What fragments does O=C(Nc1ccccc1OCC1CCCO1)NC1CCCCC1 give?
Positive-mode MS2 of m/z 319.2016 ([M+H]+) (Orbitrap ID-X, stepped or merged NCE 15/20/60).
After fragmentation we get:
#MZ	RelativeIntensity (%)	Annotation
194.1175	100.0	C11H16NO2+
85.0645	16.7	C5H9O+
67.0539	14.6	C5H7+
43.0177	10.3	C2H3O+
57.0696	10.0	C4H9+
134.0598	4.5	C8H8NO+
176.1070	4.0	C11H14NO+
55.0539	2.6	C4H7+
